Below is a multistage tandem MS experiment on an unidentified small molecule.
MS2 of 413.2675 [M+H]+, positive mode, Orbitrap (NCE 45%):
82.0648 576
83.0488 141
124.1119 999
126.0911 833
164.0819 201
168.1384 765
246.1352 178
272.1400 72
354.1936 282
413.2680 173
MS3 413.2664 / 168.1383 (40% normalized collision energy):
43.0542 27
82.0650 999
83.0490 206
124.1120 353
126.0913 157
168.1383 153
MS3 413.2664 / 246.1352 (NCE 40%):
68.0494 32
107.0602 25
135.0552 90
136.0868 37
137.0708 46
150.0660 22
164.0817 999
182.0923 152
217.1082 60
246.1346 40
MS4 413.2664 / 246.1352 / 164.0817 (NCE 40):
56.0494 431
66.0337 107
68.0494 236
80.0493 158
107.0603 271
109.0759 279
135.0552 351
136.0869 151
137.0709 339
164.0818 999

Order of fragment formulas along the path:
C22H33N6O2+, minus C12H15N5O gives C10H18NO+
C22H33N6O2+, minus C10H17NO gives C12H16N5O+, minus C4H6N2 gives C8H10N3O+
1. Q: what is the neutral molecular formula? C22H32N6O2
2. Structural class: Organoheterocyclic compounds > Piperidines
3. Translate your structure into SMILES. CC(C)N1CCC(CC(=O)N2CCc3c(c(-c4nc(C5CC5)no4)nn3C)C2)CC1
